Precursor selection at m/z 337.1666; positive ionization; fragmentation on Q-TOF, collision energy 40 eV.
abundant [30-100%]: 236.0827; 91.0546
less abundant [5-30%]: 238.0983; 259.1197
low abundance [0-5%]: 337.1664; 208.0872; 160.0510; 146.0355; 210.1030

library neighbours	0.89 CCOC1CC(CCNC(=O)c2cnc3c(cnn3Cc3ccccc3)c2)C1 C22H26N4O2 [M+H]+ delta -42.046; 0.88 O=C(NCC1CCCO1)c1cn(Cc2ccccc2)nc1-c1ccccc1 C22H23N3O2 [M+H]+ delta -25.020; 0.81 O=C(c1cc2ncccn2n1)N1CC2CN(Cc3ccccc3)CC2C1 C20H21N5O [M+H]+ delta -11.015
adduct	[M+H]+
candidate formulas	C19H20N4O2 (+2.1 ppm), C18H25ClN2O2 (-3.4 ppm), C15H28O6S (-4.0 ppm), C11H24N6O4S (+4.0 ppm), C15H26ClFN2O3 (-6.8 ppm); 44 CHNOPSFCl formulas within 10 ppm
formula	C19H20N4O2
fragments	259.1197 C13H15N4O2+, 238.0983 C14H12N3O+, 236.0827 C14H10N3O+, 208.0872 C13H10N3+, 91.0546 C7H7+
neutral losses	C6H6 (benzene) to 259.1197
groups	amide; benzene ring; pyridine; pyrazole
smiles	O=C(NCC1CCCO1)c1cnc2c(cnn2Cc2ccccc2)c1
